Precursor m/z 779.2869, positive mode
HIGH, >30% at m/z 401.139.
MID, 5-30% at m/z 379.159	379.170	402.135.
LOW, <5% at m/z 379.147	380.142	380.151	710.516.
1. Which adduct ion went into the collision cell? [2M+Na]+
2. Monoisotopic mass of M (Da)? 378.1503
3. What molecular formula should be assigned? C18H20F2N4O3
4. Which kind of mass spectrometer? Bruker timsTOF Pro 2
5. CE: 20 eV
6. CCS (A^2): 267.1
